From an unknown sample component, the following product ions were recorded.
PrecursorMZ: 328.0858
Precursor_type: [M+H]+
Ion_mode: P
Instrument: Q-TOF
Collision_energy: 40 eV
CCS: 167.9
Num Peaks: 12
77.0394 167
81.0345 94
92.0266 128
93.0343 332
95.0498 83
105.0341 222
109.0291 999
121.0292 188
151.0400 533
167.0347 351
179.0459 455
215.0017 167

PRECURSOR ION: C14H18NO6S+
FRAGMENTS: 151.0400 C8H7O3+; 121.0292 C7H5O2+; 105.0341 C7H5O+; 93.0343 C6H5O+; 77.0394 C6H5+
FORMULA: C14H17NO6S
SMILES: O=C(O)COc1ccc(S(=O)(=O)N2CCC23CCOC3)cc1
NAME: 2-(4-{6-oxa-1-azaspiro[3.4]octane-1-sulfonyl}phenoxy)acetic acid
